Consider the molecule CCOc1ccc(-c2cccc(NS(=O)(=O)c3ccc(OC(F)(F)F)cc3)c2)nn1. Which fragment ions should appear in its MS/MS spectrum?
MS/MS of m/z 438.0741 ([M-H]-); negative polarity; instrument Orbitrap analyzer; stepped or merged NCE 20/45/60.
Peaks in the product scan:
#m/z;Relative intensity %
438.0740;100
410.0424;59
381.0283;3
374.1121;2
353.0335;3
346.0802;7
340.0250;16
305.1164;5
277.0847;11
260.0819;4
224.9828;10
214.0977;19
213.0900;2
186.0663;31
185.0586;12
177.0162;3
108.0209;2
84.9901;82
68.9951;2
